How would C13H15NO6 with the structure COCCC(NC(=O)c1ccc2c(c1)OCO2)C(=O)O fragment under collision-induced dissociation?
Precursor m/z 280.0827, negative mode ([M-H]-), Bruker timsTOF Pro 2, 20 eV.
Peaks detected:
strong (>30%): 280.083 236.093
medium (5-30%): 206.082 204.067 121.029 91.019
